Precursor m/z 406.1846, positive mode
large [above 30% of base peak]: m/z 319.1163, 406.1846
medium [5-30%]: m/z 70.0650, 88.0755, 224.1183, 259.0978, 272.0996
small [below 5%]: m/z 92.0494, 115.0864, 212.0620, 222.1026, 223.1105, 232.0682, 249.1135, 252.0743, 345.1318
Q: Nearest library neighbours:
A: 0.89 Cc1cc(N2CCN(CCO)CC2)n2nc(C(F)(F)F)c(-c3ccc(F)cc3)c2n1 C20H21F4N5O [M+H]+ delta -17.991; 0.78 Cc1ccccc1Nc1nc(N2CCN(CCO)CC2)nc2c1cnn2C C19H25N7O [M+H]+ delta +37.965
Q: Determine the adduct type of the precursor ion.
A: [M+H]+
Q: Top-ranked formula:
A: C20H22F3N5O
Q: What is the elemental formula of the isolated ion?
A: C20H23F3N5O+
Q: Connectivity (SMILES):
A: Cc1cc(N2CCN(CCO)CC2)n2nc(C(F)(F)F)c(-c3ccccc3)c2n1
Q: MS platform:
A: Orbitrap ID-X, MSn scans merged into one pseudo-MS2
Q: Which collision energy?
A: merged NCE 20/40/45/60
